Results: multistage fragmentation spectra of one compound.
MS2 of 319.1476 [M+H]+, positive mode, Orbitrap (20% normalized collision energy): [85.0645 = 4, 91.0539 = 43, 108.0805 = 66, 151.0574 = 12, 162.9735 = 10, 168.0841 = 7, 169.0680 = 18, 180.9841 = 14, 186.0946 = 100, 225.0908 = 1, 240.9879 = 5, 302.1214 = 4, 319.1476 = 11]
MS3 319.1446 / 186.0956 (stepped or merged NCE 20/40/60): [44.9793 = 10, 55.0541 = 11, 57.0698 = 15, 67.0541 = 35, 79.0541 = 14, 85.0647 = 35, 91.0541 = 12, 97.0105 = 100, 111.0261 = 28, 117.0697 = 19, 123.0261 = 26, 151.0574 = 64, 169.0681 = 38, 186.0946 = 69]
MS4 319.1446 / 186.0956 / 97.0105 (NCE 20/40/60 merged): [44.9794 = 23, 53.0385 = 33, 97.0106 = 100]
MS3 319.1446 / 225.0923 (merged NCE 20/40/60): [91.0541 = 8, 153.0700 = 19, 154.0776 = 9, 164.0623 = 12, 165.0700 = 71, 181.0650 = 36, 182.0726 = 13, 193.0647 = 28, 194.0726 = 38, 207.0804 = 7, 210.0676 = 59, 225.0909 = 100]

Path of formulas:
C17H23N2O2S+, minus C8H7NO gives C9H16NOS+, minus C4H11NO gives C5H5S+
Question: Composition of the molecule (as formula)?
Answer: C17H22N2O2S
Question: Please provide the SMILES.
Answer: O=C(NCCC(CCO)c1cccs1)NCc1ccccc1
